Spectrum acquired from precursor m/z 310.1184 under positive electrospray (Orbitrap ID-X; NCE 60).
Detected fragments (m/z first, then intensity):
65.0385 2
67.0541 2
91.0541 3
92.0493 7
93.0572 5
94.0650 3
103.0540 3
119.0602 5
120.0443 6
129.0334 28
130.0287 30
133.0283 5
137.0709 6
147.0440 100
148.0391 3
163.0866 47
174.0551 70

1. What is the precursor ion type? [M+H]+
2. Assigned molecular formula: C17H15N3O3
3. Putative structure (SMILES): C1(=O)c2ccccc2C(=O)N1CCn1nc(C2CC2)ccc1=O
